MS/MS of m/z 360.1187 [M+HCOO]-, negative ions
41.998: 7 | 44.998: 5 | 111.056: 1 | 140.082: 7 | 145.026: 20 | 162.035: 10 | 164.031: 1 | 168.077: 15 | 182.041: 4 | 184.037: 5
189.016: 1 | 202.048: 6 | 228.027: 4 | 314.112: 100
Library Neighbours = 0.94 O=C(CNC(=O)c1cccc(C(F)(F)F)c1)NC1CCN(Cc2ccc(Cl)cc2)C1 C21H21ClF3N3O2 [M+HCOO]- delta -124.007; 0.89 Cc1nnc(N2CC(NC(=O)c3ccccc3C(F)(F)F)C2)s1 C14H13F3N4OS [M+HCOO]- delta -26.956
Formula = C14H16F3N3O2
Fragments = 314.112 C14H15F3N3O2-; 41.998 CNO-
Diagnostic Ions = 41.998 = cyanate
Groups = amide, secondary amine, benzene ring, pyrrolidine, trifluoromethyl
Smiles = O=C(CNC(=O)c1cccc(C(F)(F)F)c1)NC1CCNC1
Instrument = Orbitrap ID-X
Collision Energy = stepped or merged NCE 15/20/60
